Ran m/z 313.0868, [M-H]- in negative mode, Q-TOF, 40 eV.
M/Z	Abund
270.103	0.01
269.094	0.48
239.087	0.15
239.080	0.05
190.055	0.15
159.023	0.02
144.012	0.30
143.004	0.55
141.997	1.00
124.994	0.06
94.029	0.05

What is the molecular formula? C13H18N2O5S. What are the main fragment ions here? 269.094 C12H17N2O3S-, 143.004 C5H5NO2S-, 141.997 C5H4NO2S-. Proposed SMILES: O1CCC2(CCN(S(=O)(=O)c3cc(C(=O)O)n(C)c3)C2)C1. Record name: 1-methyl-4-{2-oxa-7-azaspiro[4.4]nonane-7-sulfonyl}-1H-pyrrole-2-carboxylic acid.
